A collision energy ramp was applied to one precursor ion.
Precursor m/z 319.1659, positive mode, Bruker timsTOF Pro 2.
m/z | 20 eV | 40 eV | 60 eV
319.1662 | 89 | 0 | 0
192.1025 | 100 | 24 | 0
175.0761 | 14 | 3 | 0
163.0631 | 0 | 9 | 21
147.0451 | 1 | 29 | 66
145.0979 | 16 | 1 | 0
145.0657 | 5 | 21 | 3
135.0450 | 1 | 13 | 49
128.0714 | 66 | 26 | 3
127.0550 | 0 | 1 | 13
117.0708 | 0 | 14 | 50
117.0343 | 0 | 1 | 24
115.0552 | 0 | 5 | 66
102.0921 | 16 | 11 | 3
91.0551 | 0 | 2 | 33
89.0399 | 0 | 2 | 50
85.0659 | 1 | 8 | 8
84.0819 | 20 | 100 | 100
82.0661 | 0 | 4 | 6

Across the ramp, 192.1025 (C11H14NO2+) is the base peak at the low end and 84.0819 (C5H10N+) at the high end.
Ionization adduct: [M+H]+
Fragment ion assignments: 192.1025 C11H14NO2+, 175.0761 C11H11O2+, 163.0631 C9H9NO2+, 147.0451 C9H7O2+, 145.0979 C6H13N2O2+, 145.0657 C10H9O+, 135.0450 C8H7O2+, 128.0714 C6H10NO2+
Provide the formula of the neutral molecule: C17H22N2O4
Top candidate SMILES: O=C(NCC1(c2ccc3c(c2)OCO3)CC1)N1CCCC(O)C1
